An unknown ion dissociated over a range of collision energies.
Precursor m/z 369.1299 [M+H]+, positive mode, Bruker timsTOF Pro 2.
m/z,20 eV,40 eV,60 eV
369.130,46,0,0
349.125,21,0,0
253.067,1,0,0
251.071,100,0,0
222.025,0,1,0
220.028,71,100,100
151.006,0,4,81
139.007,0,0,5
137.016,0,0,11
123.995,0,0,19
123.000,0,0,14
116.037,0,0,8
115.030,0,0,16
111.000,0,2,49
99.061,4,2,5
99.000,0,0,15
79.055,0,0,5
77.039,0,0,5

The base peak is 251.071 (C11H12ClN4O+) when the collision energy is low and 220.028 (C10H7ClN3O+) when it is high.
Question: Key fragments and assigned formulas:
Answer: 349.125 C17H19ClFN4O+; 251.071 C11H12ClN4O+; 220.028 C10H7ClN3O+; 111.000 C6H4Cl+
Question: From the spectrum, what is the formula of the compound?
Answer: C17H19ClF2N4O
Question: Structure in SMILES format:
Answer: C1CC(N(C)C(=O)c2nn(-c3cccc(Cl)c3)nc2C)CCC1(F)F
